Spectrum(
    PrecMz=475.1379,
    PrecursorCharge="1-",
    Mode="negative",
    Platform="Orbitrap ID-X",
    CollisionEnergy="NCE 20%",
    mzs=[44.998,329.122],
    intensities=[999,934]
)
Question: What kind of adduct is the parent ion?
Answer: [M+HCOO]-
Question: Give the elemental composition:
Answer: C17H21F3N6O2S
